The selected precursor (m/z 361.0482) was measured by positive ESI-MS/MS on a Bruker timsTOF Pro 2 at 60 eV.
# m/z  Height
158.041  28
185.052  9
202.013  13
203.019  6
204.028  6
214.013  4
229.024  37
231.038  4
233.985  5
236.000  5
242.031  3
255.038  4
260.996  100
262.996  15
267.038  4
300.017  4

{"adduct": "[M+H]+", "neutral_mass": "360.0402", "formula": "C17H13FN2O2S2", "groups": "lactone, thioether, benzene ring, thiophene, pyrimidine, aryl fluoride", "smiles": "CC1CC(Sc2ncnc3scc(-c4ccc(F)cc4)c23)C(=O)O1"}
